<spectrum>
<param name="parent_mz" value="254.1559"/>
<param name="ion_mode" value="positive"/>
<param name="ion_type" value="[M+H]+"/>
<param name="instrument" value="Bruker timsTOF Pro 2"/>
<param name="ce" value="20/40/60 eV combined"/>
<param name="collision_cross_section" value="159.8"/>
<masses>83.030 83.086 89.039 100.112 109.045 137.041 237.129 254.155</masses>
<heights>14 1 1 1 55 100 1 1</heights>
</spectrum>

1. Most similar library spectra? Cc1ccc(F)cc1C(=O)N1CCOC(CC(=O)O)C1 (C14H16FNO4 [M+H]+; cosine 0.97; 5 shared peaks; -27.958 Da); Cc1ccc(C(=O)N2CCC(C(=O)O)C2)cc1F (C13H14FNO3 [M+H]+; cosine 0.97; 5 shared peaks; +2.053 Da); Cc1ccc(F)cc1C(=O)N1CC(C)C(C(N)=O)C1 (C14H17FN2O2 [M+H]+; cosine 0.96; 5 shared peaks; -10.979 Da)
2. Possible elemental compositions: C14H20FNO2 (+3.2 ppm), C9H21ClFN5 (+6.6 ppm), C17H19NO (+7.7 ppm); 7 CHNOPSFCl formulas within 10 ppm
3. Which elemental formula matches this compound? C14H20FNO2
4. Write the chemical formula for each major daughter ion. 137.041 C8H6FO+, 109.045 C7H6F+
5. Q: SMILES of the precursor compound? Cc1cc(F)ccc1C(=O)NC(CO)CC(C)C
